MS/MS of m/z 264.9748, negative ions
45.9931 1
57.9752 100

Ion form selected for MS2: [M-H]-. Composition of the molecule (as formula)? C10H6N2O3S2. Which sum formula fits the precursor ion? C10H5N2O3S2-. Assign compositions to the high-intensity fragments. 57.9752 CNS-. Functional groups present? lactam; nitro; thioether; benzene ring. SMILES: O=C1NC(=S)SC1=Cc1ccccc1[N+](=O)[O-]. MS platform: Orbitrap ID-X. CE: NCE 60.
